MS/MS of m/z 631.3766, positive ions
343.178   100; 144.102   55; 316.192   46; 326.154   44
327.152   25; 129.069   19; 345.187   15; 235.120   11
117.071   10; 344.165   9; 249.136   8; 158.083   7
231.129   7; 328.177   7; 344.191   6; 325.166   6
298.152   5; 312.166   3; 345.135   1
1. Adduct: [2M+H]+
2. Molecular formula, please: C19H25NO3
3. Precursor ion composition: C38H51N2O6+
4. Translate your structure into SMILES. CC1CN(C(=O)CC2CCc3ccccc3C2)CCC1C(=O)O
5. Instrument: Bruker timsTOF Pro 2
6. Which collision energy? 60 eV
7. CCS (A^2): 249.9
